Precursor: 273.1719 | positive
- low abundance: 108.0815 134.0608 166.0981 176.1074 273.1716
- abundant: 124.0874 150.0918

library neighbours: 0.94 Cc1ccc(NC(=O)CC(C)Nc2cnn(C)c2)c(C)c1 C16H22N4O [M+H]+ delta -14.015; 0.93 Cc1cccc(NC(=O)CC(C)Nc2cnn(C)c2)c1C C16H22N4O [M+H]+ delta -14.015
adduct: [M+H]+
formula: C15H20N4O
precursor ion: C15H21N4O+
fragments: 150.0918 C9H12NO+; 124.0874 C6H10N3+
smiles: CC(CC(=O)N(C)c1ccccc1)Nc1cnn(C)c1
instrument: Bruker timsTOF Pro 2
collision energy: 20 eV
ccs: 165.5
